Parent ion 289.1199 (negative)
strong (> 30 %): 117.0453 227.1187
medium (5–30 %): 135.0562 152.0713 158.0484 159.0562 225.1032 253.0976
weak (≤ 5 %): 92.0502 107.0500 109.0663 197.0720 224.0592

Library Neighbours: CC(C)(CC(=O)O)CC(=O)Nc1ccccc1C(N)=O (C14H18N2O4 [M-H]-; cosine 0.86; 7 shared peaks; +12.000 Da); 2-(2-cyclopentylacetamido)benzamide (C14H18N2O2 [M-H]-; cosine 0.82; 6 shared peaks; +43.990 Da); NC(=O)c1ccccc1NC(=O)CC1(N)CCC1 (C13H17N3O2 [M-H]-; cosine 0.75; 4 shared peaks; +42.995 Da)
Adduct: [M-H]-
Candidate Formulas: C15H18N2O4 (+1.8 ppm), C16H14N6 (-2.8 ppm), C10H19ClN6O2 (+4.7 ppm), C15H18F4O (-7.6 ppm), C14H21F2O2P (+8.5 ppm); 28 CHNOPSFCl formulas within 10 ppm
Formula: C15H18N2O4
Fragments: 227.1187 C14H15N2O-, 225.1032 C14H13N2O-, 152.0713 C8H10NO2-, 135.0562 C7H7N2O-, 117.0453 C7H5N2-
Groups: carboxylic acid; amide; benzene ring
Smiles: NC(=O)c1ccccc1NC(=O)CC1(C(=O)O)CCCC1
Instrument: Bruker timsTOF Pro 2
Collision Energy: 40 eV
Ccs: 166.8
